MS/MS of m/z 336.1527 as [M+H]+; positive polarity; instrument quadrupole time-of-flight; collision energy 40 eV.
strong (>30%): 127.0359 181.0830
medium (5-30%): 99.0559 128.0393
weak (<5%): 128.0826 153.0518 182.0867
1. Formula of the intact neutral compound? C17H19F2N3O2
2. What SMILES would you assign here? CCc1nnc(CNC(=O)C2(c3cc(F)cc(F)c3)CCCC2)o1
